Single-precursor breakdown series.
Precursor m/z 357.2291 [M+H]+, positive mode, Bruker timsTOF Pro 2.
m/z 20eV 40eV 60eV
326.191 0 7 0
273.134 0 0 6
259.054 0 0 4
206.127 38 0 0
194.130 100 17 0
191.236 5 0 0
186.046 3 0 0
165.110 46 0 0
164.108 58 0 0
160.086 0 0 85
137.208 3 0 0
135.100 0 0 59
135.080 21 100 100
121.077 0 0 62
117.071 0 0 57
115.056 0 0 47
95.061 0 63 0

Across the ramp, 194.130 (C10H16N3O+) is the base peak at the low end and 135.080 (C9H11O+) at the high end.
FRAGMENTS: 206.127 C11H16N3O+, 194.130 C10H16N3O+, 164.108 C10H14NO+, 135.080 C9H11O+, 121.077 C7H9N2+, 117.071 C9H9+, 115.056 C9H7+, 95.061 C5H7N2+
FORMULA: C20H28N4O2
SMILES: CC(NCC1CCC(=O)N(C)C1c1cnn(C)c1)c1cccc(CO)c1
